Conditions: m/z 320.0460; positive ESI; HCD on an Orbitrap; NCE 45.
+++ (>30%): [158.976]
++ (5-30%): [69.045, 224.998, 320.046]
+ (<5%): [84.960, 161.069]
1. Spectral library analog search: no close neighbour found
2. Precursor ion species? [M+H]+
3. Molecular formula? C14H11Cl2N5
4. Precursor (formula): C14H12Cl2N5+
5. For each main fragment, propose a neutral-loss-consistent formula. 158.976 C7H5Cl2+; 69.045 C3H5N2+
6. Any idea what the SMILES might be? Clc1ccc(CNc2cc(-n3ccnc3)ncn2)c(Cl)c1
